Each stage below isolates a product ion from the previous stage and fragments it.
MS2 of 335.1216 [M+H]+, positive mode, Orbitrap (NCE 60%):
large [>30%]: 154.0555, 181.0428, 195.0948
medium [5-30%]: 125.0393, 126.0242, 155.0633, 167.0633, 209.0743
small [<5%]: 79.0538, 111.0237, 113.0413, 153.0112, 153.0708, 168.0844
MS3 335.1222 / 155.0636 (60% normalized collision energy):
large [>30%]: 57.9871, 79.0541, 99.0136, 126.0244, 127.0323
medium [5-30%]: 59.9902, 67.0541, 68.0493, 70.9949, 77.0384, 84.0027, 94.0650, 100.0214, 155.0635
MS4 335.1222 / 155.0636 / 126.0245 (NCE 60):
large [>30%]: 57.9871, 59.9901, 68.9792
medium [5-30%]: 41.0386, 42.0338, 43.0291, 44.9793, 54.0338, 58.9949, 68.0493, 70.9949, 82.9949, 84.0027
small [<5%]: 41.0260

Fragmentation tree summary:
C17H20FN2O2S+, minus C10H9FO2 gives C7H11N2S+, minus C2H5 gives C5H6N2S+
FORMULA: C17H19FN2O2S
NAME: 2-(4-fluorophenoxy)-N-(4,5,6,7-tetrahydro-1,3-benzothiazol-2-yl)butanamide
SMILES: CCC(Oc1ccc(F)cc1)C(=O)Nc1nc2c(s1)CCCC2
